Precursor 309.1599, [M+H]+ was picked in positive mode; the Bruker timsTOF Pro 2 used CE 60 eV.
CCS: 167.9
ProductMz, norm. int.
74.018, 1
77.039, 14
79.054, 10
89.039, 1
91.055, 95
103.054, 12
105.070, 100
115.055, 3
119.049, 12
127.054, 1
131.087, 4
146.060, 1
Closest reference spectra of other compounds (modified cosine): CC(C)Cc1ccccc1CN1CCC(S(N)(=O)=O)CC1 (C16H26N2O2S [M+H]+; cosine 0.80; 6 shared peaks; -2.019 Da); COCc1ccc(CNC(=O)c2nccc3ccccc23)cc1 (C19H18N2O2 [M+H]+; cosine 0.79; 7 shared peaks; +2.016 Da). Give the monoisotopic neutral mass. 308.1525. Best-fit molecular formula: C19H20N2O2. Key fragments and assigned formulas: 105.070 C8H9+, 91.055 C7H7+, 77.039 C6H5+. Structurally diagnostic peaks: 91.055 = benzyl/tropylium; 77.039 = phenyl. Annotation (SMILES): c1cccc2c1C(NC(=O)N1CCCc3ccccc3C1)CO2.
